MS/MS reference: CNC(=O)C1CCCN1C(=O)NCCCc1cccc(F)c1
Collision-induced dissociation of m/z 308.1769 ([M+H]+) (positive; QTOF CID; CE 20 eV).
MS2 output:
129.103:100 70.065:28 249.140:21 277.135:7 155.082:4
Collision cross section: 165.1
